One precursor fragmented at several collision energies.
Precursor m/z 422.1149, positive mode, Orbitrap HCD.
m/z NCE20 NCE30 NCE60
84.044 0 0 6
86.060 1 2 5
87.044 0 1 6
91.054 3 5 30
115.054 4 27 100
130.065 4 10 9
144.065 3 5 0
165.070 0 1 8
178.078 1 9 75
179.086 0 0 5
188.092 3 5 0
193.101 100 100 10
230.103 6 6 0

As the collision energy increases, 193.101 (C15H13+) gives way to 115.054 (C9H7+) as the dominant ion.
Which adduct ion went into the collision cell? [M+H]+
What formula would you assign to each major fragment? 193.101 C15H13+; 115.054 C9H7+; 91.054 C7H7+
Give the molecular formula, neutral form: C20H18F3N3O2S
Q: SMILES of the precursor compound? Cn1cc(S(=O)(=O)N2Cc3ccccc3C(c3ccccc3)C2)c(C(F)(F)F)n1
